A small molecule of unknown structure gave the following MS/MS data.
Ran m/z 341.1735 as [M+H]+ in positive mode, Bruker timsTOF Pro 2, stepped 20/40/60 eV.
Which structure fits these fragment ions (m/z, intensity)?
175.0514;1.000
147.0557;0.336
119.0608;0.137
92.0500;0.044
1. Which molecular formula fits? C17H20N6O2
2. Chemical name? 1-methyl-6-{4-[(1H-1,2,4-triazol-1-yl)methyl]piperidine-1-carbonyl}-2,3-dihydro-1H-1,3-benzodiazol-2-one
3. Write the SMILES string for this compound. Cn1c(=O)[nH]c2ccc(C(=O)N3CCC(Cn4cncn4)CC3)cc21
